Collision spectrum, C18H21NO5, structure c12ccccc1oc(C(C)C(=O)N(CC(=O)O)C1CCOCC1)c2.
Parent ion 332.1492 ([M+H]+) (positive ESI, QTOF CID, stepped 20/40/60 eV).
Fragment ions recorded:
[
145.066, 999
117.071, 252
160.098, 224
115.055, 177
91.055, 82
248.092, 66
260.093, 57
127.055, 37
]
CCS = 178.9
